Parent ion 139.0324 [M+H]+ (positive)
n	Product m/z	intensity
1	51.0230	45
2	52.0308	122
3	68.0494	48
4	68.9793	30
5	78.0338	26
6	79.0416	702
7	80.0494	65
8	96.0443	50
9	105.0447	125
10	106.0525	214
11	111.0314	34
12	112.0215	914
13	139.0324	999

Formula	C6H6N2S
Smiles	NC(=S)c1ccncc1
Name	Thioisonicotinamide
Instrument	Orbitrap ID-X, MSn scans merged into one pseudo-MS2
Collision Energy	merged NCE 20/40/45/60
